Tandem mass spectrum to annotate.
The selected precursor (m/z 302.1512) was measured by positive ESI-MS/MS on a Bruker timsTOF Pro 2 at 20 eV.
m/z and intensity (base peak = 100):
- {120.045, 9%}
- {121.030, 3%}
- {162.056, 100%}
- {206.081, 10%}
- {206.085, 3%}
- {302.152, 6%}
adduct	[M+H]+
neutral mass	301.1426
precursor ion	C16H20N3O3+
fragments	206.081 C11H12NO3+, 162.056 C9H8NO2+, 120.045 C7H6NO+
formula	C16H19N3O3
rdbe	9
smiles	CC(=O)Nc1ccc(C(=O)OCCn2nc(C)cc2C)cc1
